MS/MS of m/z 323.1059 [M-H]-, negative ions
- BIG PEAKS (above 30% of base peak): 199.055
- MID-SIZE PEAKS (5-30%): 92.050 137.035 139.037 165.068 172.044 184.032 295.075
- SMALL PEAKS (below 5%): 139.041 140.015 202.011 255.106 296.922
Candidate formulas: C12H18F2N2O6 (-0.4 ppm), C10H18ClF5N4 (-2.6 ppm), C15H20N2O4S (-3.7 ppm), C9H18FN6O4P (+6.4 ppm), C8H20ClF3N6S (+6.5 ppm); 60 CHNOPSFCl formulas within 10 ppm
Write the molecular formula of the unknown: C15H20N2O4S
Main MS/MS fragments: 295.075 C13H15N2O4S-; 199.055 C8H11N2O2S-; 172.044 C7H10NO2S-; 92.050 C6H6N-
List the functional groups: ester, amide, methoxy, thiazole
SMILES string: COC(=O)c1nc(NC(=O)C2C3CCCOC32)sc1C(C)C
Compound: methyl 2-{2-oxabicyclo[4.1.0]heptane-7-amido}-5-(propan-2-yl)-1,3-thiazole-4-carboxylate
MS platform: Bruker timsTOF Pro 2
Energy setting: 40 eV
CCS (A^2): 185.0
